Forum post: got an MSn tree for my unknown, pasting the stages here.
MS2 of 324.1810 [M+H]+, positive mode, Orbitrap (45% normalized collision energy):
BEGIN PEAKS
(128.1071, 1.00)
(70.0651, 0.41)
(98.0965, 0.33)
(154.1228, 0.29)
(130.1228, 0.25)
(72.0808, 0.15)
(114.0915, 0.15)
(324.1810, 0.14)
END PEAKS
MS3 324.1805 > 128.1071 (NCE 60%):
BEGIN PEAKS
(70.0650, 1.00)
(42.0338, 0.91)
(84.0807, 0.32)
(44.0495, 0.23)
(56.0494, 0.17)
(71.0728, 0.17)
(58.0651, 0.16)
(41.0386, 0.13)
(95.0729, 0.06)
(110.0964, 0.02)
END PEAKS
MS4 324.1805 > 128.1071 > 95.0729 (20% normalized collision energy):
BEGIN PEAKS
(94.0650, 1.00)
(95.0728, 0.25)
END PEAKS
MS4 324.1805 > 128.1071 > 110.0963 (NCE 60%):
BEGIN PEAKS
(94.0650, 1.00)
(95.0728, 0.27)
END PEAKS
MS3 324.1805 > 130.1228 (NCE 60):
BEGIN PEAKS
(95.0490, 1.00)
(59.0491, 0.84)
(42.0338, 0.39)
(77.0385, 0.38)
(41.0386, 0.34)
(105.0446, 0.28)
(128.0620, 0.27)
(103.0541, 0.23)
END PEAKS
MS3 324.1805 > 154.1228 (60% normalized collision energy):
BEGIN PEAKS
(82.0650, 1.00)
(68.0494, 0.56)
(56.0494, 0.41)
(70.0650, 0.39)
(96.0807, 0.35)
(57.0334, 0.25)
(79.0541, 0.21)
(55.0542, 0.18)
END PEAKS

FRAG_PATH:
C17H26NO5+ -(C10H12O4)-> C7H14NO+ -(CH5O)-> C6H9N+
C17H26NO5+ -(C10H12O4)-> C7H14NO+ -(H2O)-> C7H12N+
C17H26NO5+ -(C10H10O4)-> C7H16NO+
C17H26NO5+ -(C8H10O4)-> C9H16NO+
Q: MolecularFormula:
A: C17H25NO5
Q: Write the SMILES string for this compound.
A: c1cc(C(=O)OC)ccc1OCC(O)CN1CC(C)OC(C)C1
